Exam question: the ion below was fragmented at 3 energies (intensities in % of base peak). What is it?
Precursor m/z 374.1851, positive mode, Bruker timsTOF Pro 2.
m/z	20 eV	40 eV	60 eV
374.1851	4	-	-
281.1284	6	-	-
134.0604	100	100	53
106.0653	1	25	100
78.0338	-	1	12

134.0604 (C8H8NO+) rules the low-energy spectrum, and 106.0653 (C7H8N+) rules the high-energy one.
{"adduct": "[M+H]+", "fragments": "134.0604 C8H8NO+, 106.0653 C7H8N+, 78.0338 C5H4N+", "formula": "C23H23N3O2", "smiles": "O=C(CCc1ccccn1)NC(Cc1ccccc1)C(=O)Nc1ccccc1", "name": "(2R)-N,3-diphenyl-2-[3-(pyridin-2-yl)propanamido]propanamide"}
